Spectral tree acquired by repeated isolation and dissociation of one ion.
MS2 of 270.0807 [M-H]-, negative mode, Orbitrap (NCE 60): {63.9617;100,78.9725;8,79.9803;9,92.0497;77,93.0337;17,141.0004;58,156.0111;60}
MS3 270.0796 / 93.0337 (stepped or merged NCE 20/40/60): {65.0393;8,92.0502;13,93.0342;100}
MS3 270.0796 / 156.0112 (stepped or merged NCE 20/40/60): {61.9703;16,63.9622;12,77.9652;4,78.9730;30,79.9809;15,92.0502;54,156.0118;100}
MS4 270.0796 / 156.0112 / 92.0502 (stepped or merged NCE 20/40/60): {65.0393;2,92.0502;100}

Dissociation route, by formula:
C12H16NO4S-, minus C6H11NO3S gives C6H5O-
Q: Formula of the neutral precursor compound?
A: C12H17NO4S
Q: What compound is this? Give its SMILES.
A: c1cccc(S(=O)(=O)NC(CC(C)C)C(=O)O)c1
